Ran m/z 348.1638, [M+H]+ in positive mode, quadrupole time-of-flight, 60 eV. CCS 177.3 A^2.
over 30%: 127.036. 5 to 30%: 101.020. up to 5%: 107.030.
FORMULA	C17H19F2N5O
SMILES	Cc1noc2ncnc(N(CCN(C)C)Cc3ccc(F)cc3F)c12
